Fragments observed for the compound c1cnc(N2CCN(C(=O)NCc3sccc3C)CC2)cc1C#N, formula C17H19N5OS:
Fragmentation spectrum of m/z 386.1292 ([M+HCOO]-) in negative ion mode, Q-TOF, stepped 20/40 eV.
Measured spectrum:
- Masse 187.098 Int. 100.0
- Masse 340.124 Int. 18.1
- Masse 118.041 Int. 5.5
- Masse 132.056 Int. 4.5
- Masse 118.044 Int. 3.1
CCS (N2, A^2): 197.5
